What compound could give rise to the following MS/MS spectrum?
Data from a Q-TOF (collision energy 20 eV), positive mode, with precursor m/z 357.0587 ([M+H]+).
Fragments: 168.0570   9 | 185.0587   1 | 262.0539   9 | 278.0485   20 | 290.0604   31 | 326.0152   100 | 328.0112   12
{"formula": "C14H16N2O5S2", "smiles": "CNS(=O)(=O)c1ccc(Oc2ccc(S(=O)(=O)NC)cc2)cc1"}
